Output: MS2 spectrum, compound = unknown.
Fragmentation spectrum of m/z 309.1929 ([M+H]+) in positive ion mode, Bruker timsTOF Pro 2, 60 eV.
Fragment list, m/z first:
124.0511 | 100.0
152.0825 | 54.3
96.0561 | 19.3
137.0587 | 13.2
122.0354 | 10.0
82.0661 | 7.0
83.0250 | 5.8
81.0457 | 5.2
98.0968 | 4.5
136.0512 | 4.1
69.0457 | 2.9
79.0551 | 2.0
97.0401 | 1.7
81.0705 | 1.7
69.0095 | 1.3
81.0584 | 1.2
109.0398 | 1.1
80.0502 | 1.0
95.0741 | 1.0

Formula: C15H24N4O3
Smiles: CCc1cc(NC(=O)N2CC(C)C(C)(C(=O)OC)C2)n(C)n1
